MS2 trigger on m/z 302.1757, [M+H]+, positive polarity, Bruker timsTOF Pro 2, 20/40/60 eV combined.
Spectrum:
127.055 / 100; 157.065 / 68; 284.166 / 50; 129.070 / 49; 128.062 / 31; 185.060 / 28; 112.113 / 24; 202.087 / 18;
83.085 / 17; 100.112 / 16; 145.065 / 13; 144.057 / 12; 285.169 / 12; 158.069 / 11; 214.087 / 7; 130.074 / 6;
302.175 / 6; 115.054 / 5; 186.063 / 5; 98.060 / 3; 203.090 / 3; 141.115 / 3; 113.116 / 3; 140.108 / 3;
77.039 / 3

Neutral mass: 301.1678. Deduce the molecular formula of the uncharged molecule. C18H23NO3. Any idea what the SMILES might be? CC(C)CC(O)CNC(=O)COc1ccc2ccccc2c1.
